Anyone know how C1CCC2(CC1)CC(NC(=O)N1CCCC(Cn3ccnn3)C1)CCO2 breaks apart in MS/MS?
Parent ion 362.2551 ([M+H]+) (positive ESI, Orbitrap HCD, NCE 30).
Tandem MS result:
98.0964 15
135.1168 24
141.1022 46
153.1273 21
167.1291 29
193.1084 100
210.1350 87
248.1506 28
